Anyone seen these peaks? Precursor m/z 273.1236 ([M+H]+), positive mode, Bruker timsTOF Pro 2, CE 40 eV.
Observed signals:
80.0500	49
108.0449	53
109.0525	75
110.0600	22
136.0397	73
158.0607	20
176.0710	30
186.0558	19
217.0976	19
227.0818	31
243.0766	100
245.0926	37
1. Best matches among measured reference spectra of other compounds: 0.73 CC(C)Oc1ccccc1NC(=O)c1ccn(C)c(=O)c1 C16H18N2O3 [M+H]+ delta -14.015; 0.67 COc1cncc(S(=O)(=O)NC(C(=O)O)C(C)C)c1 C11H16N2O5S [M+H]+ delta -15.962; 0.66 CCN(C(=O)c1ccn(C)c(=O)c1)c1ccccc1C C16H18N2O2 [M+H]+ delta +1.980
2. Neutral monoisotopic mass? 272.1161
3. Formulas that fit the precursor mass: C7H18ClFN6O2 (-0.2 ppm), C15H16N2O3 (+0.8 ppm), C8H13FN8O2 (+6.5 ppm), C13H15F3N2O (+9.8 ppm); 28 CHNOPSFCl formulas within 10 ppm
4. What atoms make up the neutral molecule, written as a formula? C15H16N2O3
5. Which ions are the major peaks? 243.0766 C13H11N2O3+, 136.0397 C7H6NO2+, 109.0525 C6H7NO+, 108.0449 C6H6NO+, 80.0500 C5H6N+
6. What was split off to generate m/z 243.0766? C2H6
7. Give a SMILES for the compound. CCOc1cccc(NC(=O)c2ccn(C)c(=O)c2)c1
